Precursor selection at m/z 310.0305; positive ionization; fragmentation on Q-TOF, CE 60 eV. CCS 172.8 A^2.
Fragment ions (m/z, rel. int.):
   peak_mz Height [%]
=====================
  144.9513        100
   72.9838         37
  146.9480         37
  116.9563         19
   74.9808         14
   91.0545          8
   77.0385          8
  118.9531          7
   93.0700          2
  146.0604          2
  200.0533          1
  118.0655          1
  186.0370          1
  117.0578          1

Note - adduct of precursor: [M+H]+. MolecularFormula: C14H12ClNO3S. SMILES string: c1cc(Cl)sc1C(=O)Nc1cc(C)c(C)c(C(=O)O)c1.
